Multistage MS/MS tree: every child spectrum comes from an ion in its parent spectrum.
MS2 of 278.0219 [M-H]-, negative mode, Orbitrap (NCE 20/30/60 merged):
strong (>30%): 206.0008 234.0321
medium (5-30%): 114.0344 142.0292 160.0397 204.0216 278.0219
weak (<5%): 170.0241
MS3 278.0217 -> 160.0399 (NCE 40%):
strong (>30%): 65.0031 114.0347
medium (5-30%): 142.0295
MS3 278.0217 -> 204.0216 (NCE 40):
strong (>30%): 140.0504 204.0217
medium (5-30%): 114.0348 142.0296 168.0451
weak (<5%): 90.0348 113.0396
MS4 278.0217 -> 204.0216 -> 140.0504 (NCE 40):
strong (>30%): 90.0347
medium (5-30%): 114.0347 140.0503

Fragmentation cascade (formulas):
C13H9ClNO4- -(C2H2O3)-> C11H7ClNO- -(CHClO)-> C10H6N-
FORMULA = C13H10ClNO4
SMILES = O=C(O)c1c[nH]cc1-c1cc(Cl)c2c(c1)OCCO2
